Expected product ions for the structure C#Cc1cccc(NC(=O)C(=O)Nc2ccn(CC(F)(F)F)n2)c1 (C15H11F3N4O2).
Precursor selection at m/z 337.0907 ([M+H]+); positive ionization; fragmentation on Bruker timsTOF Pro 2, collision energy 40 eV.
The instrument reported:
101.040	9
116.051	11
118.066	6
122.036	27
144.043	6	C9H6NO+
146.054	6
166.060	24	C5H7F3N3+
172.033	33
176.044	4	C6H5F3N3+
192.039	100	C6H5F3N3O+
Collision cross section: 181.3
